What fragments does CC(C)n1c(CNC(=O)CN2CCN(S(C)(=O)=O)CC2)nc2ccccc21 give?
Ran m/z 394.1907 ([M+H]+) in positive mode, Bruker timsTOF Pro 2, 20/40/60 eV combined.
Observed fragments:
97.077		97 C5H9N2+
131.061		64 C8H7N2+
146.072		61 C8H8N3+
173.108		44 C11H13N2+
177.070		756
188.083		31 C10H10N3O+
188.119		40 C11H14N3+
394.193		1000 C18H28N5O3S+
Ion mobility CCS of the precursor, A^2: 187.6
